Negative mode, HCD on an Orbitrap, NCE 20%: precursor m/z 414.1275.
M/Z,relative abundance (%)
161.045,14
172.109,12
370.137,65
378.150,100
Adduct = [M+Cl]-
Candidate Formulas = C13H20F3N7O3 (+0.3 ppm), C14H25N3O9 (-2.6 ppm), C10H27ClFN7O3S (+3.3 ppm); 41 CHNOPSFCl formulas within 5 ppm
Formula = C14H25N3O9
Fragments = 378.150 C14H24N3O9-, 172.109 C7H14N3O2-, 161.045 C6H9O5-
Neutral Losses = ClH (hydrogen chloride) to 378.150
Rdbe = 4
Smiles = CC1OC(OC2C(O)C(O)C(O)C(O)C2O)C(N)CC1N=C(N)C(=O)O
Name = Kasuminl
Main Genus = Streptomyces
